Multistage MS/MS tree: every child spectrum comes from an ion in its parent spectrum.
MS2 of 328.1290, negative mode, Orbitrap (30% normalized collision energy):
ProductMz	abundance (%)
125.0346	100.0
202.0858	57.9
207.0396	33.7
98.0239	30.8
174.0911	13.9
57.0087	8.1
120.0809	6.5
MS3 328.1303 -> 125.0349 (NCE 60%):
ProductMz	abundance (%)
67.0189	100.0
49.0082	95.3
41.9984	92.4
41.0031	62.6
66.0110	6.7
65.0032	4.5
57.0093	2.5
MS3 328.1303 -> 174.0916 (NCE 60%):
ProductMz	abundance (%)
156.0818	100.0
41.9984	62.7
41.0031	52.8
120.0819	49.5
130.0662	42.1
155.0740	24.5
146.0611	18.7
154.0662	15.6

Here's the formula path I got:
C17H18N3O4- -(C12H13NO2)-> C5H5N2O2-
C17H18N3O4- -(C6H6N2O3)-> C11H12NO-
1. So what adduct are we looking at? [M-H]-
2. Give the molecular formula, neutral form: C17H19N3O4
3. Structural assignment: Cc1ccc(NC(=O)CCC(=O)NNC(=O)c2ccco2)c(C)c1
